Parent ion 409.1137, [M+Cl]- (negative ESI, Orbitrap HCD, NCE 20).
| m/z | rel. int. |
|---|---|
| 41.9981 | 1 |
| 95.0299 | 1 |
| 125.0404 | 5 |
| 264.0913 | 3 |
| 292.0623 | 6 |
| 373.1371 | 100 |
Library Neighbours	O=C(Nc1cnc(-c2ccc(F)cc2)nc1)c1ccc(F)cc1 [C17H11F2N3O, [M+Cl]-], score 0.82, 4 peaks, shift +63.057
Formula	C20H20F2N2O3
Precursor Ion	C20H20ClF2N2O3-
Groups	amide, benzene ring, piperidine, aryl fluoride
Smiles	O=C(NOCc1ccc(F)cc1)C1CCCN(C(=O)c2ccc(F)cc2)C1
